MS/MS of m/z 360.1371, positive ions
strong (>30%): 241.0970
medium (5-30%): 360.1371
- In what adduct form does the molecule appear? [M+H]+
- what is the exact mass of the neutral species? 359.1304
- Which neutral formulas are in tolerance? C13H28Cl2N3O2P (+0.6 ppm), C18H21N3O3S (-1.5 ppm), C11H24ClFN5O3P (+2.5 ppm), C19H22NO4P (+3.3 ppm), C9H20F2N7O4P (+4.4 ppm); 40 CHNOPSFCl formulas within 5 ppm
- Assigned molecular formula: C18H21N3O3S
- Assign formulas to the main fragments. 241.0970 C14H13N2O2+
- Resolved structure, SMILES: c1cnc(C(=O)Nc2cccc(CN=S3(=O)CCCC3)c2)c(OC)c1
- Instrument: Orbitrap ID-X
- Which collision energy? NCE 20%
